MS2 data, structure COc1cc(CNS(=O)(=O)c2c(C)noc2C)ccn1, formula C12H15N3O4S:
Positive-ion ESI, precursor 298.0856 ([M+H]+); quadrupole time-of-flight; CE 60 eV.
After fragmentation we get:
78.034 0.46 | 80.050 0.17 | 93.045 0.20 | 95.060 0.15 | 105.045 1.00 | 109.052 0.39 | 123.056 0.17 | 137.072 0.38
CCS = 166.1
